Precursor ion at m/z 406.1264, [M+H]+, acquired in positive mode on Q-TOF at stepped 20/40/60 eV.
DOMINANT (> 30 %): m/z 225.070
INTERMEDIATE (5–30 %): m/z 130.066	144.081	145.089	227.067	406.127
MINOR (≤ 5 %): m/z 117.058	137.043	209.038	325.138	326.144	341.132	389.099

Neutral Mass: 405.1181
Precursor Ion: C19H24N3O3S2+
Fragments: 389.099 C19H21N2O3S2+; 145.089 C10H11N+; 144.081 C10H10N+; 137.043 C8H9S+; 130.066 C9H8N+
Neutral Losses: H3N (ammonia) to 389.099
Formula: C19H23N3O3S2
Rdbe: 10
Groups: amide; aniline nitrogen; sulfonamide; benzene ring; pyrrolidine; thiophene
Smiles: CC1Cc2cc(S(N)(=O)=O)ccc2N1CC(=O)N1CCCC1c1cccs1
